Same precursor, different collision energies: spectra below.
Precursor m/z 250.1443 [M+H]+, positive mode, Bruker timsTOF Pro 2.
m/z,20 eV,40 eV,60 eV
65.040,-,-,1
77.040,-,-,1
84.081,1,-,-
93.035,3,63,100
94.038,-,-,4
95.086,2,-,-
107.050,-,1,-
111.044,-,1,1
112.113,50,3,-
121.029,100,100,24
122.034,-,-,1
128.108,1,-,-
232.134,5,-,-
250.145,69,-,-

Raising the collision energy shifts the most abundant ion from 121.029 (C7H5O2+) to 93.035 (C6H5O+).
1. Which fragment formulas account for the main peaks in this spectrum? 121.029 C7H5O2+; 112.113 C7H14N+; 93.035 C6H5O+
2. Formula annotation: C14H19NO3
3. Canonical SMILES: CC1CCCN(C(=O)c2cccc(O)c2)C1CO
